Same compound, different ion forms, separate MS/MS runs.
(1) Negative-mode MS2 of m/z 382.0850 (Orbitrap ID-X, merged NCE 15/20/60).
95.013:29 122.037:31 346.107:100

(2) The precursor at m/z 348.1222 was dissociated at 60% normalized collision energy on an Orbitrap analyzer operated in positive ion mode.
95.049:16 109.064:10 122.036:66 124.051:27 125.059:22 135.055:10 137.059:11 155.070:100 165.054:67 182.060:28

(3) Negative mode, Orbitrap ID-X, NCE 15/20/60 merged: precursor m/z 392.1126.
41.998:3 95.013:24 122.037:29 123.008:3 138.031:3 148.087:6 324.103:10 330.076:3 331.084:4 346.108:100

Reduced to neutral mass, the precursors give 347.1156 from 382.0850 as [M+Cl]-, 347.1149 from 348.1222 as [M+H]+, 347.1144 from 392.1126 as [M+HCOO]-.
Formula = C21H17NO4
Fragments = from the [M+H]+ precursor, 182.060 C12H8NO+; 165.054 C9H9O3+; 125.059 C7H9O2+; 124.051 C7H8O2+; 122.036 C7H6O2+
Smiles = COc1cc(OC)cc(C(=O)Nc2ccc3c(c2)oc2ccccc23)c1
